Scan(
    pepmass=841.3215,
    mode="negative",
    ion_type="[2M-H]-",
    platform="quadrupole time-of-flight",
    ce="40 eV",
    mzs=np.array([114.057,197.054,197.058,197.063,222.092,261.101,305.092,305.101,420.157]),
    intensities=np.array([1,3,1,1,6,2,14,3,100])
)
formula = C23H23N3O5
smiles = OC(=O)C1CCCN1C(=O)CNC(=O)C1c2ccccc2C(=O)N1Cc1ccccc1
